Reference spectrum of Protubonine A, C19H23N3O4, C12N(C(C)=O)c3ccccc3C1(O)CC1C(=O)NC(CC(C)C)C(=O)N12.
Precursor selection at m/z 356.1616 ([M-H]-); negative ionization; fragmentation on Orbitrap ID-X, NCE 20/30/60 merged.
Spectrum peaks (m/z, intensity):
356.160 / 42% (C19H22N3O4-), 314.150 / 5% (C17H20N3O3-), 183.114 / 59% (C9H15N2O2-), 181.098 / 100% (C9H13N2O2-), 160.077 / 10% (C10H10NO-), 153.104 / 5% (C8H13N2O-), 146.060 / 5% (C9H8NO-), 138.092 / 5% (C8H12NO-), 132.045 / 21% (C8H6NO-), 131.037 / 5% (C8H5NO-), 124.027 / 9% (C5H4N2O2-), 41.998 / 18% (CNO-)
